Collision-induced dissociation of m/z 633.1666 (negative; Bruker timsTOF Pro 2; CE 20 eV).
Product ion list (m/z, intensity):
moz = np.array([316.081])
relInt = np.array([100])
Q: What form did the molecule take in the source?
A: [2M-H]-
Q: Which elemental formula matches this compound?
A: C14H14F3NO4
Q: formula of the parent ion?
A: C28H27F6N2O8-
